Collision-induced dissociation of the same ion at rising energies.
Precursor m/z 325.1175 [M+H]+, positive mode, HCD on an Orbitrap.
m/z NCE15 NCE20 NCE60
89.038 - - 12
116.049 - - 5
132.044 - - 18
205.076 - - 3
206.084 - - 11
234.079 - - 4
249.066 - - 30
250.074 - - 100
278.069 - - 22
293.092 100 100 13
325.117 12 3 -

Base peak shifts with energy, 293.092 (C17H13N2O3+) first, then 250.074 (C15H10N2O2+) at the top of the ramp.
Proposed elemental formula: C18H16N2O4. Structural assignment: COC(=O)c1ncn(-c2ccc(OC)cc2)c1-c1ccccc1O.
